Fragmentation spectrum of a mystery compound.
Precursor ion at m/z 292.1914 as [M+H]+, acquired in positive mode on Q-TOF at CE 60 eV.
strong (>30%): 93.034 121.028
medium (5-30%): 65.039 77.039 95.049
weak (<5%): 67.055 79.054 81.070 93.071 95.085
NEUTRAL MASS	291.1834
DIAGNOSTIC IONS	77.039 = phenyl
FORMULA	C17H25NO3
NAME	N-[2,2-dimethyl-3-(oxan-4-yl)propyl]-3-hydroxybenzamide
SMILES	CC(C)(CNC(=O)c1cccc(O)c1)CC1CCOCC1
